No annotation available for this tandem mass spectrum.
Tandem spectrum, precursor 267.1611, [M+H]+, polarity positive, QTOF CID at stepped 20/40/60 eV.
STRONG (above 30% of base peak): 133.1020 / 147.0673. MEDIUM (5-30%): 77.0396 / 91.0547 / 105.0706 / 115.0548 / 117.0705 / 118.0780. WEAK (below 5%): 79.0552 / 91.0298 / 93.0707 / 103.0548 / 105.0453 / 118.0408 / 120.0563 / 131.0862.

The [M+H]+ assignment implies a neutral mass of 267.1611 - 1.0073 = 266.1538 Da.
Of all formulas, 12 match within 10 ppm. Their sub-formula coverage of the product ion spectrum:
C13H19FN4O -1.8 ppm, 96%
C16H18N4 +2.5 ppm, 96%
C15H23ClN2 -4.3 ppm, 68%
C15H22O4 +7.6 ppm, 65%
Fragment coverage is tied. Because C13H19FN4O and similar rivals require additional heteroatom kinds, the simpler C16H18N4 is chosen (+2.5 ppm; RDBE 10).
Going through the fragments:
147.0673 C7H7N4+, loss of C9H12
133.1020 C10H13+, loss of C6H6N4
118.0780 C9H10+, loss of C7H9N4
117.0705 C9H9+, loss of C7H10N4
115.0548 C9H7+, loss of C7H12N4
105.0706 C8H9+, loss of C8H10N4
91.0547 C7H7+, loss of C9H12N4; benzyl/tropylium
Rough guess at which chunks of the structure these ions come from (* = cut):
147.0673 *CNc1nc(C)cc(C#N)n1
133.1020 *Cc1c(C)cc(C)cc1C
118.0780 *c1c(C)cc(C)cc1C
117.0705 *c1c(C)cc(C)cc1C
The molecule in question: 6-methyl-2-{[(2,4,6-trimethylphenyl)methyl]amino}pyrimidine-4-carbonitrile (C16H18N4), SMILES Cc1cc(C)c(CNc2nc(C)cc(C#N)n2)c(C)c1.
